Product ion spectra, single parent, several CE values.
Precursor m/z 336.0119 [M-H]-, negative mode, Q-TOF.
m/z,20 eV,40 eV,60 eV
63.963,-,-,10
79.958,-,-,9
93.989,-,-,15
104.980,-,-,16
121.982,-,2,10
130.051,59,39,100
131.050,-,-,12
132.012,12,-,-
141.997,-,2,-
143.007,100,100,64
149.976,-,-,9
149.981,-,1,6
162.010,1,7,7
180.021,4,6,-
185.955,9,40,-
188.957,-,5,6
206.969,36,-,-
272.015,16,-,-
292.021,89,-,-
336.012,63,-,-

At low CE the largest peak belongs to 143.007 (C7H5ClF-); by high CE, 130.051 (C5H8NO3-) is largest.
Peak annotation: 292.021 C11H12ClFNO3S-, 272.015 C11H11ClNO3S-, 206.969 C7H5ClFO2S-, 185.955 C7H3ClO2S-, 143.007 C7H5ClF-, 132.012 C4H6NO2S-, 130.051 C5H8NO3-, 63.963 O2S-
So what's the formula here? C12H13ClFNO5S
Report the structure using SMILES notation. O=C(O)C1COCCN1S(=O)(=O)Cc1c(F)cccc1Cl
